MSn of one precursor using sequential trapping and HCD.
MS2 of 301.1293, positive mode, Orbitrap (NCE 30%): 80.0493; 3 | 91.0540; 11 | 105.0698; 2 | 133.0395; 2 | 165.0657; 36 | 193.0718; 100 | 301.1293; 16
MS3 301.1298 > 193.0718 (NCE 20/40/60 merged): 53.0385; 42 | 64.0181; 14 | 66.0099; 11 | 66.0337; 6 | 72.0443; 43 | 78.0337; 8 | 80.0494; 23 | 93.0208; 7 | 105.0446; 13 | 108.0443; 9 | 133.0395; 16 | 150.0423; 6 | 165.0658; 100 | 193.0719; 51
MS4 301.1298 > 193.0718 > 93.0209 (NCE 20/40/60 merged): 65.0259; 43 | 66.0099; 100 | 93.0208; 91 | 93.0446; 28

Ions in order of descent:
C15H17N4O3+ -(C7H8O)-> C8H9N4O2+
Adduct: [M+H]+
Formula: C15H16N4O3
Smiles: COc1nc(OC)c2c(COCc3ccccc3)[nH]nc2n1
